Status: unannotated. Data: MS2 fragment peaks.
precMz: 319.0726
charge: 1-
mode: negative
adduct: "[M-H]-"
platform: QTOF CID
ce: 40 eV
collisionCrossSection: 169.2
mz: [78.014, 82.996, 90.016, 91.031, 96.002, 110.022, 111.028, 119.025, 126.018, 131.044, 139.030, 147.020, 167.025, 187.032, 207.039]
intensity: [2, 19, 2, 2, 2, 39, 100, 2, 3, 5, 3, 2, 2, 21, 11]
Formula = C13H15F3N2O2S
Smiles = CCc1ccsc1C(=O)NC1CCN(CC(F)(F)F)C1=O
